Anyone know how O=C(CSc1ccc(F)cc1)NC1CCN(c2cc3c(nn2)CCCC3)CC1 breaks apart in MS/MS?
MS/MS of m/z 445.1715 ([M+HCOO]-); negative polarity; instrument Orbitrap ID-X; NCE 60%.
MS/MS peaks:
S over 30%: [44.9980]
M 5 to 30%: [95.0303 [C6H4F-] / 141.0181 [C7H6FS-]]
